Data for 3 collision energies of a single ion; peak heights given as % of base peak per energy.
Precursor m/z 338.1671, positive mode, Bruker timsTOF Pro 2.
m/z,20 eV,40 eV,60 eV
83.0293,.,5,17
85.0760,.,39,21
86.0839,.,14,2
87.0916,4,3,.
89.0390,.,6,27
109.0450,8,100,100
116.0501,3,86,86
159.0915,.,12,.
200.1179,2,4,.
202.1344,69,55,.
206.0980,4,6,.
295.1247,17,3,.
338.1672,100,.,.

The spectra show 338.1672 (C20H21FN3O+) as the strongest signal at low energy, with 109.0450 (C7H6F+) taking its place at high energy.
ADDUCT: [M+H]+
FRAGMENTS: 295.1247 C18H16FN2O+, 202.1344 C12H16N3+, 159.0915 C10H11N2+, 109.0450 C7H6F+, 89.0390 C7H5+, 86.0839 C4H10N2+, 85.0760 C4H9N2+
FORMULA: C20H20FN3O
SMILES: N#Cc1ccc(CN2CCN(C(=O)Cc3cccc(F)c3)CC2)cc1
NAME: 4-({4-[2-(3-fluorophenyl)acetyl]piperazin-1-yl}methyl)benzonitrile
